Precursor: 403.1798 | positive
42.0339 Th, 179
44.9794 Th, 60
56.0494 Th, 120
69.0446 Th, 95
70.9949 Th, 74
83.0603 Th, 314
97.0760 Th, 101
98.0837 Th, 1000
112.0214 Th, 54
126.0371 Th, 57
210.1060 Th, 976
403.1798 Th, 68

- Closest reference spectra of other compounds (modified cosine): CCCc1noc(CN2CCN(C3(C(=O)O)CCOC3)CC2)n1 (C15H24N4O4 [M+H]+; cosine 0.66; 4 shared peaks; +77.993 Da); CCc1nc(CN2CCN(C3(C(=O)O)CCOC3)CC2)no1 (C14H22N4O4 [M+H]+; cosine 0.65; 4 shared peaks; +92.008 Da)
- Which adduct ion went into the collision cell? [M+H]+
- Proposed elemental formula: C20H26N4O3S
- Main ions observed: 210.1060 C10H16N3S+; 98.0837 C5H10N2+; 83.0603 C4H7N2+
- Which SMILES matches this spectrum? Cc1nc(CN2CCN(CC(=O)Nc3ccccc3C(=O)OCC)CC2)cs1
- Instrument: Orbitrap ID-X, MSn scans merged into one pseudo-MS2
- Energy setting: NCE 20/30/40/60 merged
